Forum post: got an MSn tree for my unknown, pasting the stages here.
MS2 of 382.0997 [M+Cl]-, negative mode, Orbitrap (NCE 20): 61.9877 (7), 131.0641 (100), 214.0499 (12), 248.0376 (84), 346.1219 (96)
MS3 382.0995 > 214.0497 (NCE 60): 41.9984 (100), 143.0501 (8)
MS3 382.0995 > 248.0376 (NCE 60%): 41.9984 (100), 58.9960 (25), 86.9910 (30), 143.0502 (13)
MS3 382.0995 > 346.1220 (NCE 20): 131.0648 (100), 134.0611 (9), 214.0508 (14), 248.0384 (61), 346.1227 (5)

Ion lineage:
C17H21ClN3O3S- -(C5H13ClN2S)-> C12H8NO3-
C17H21ClN3O3S- -(C5H11ClN2)-> C12H10NO3S-
C17H21ClN3O3S- -(ClH)-> C17H20N3O3S-
FORMULA	C17H21N3O3S
SMILES	CCN=C1SC(CC(=O)Nc2ccc(C(C)=O)cc2)C(=O)N1CC
